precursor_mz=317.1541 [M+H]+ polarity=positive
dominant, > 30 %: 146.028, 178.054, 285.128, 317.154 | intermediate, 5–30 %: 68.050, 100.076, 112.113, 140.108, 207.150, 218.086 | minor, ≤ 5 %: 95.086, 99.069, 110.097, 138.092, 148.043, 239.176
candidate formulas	C11H25FN2O5S (0.0 ppm), C14H24N2O4S (+3.6 ppm), C14H25ClN4S (-6.4 ppm); 44 CHNOPSFCl formulas within 10 ppm
formula	C14H24N2O4S
precursor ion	C14H25N2O4S+
smiles	COC1CC(C(=O)N2CC3CCCC3C2)N(S(C)(=O)=O)C1
instrument	Bruker timsTOF Pro 2
collision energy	20/40/60 eV combined
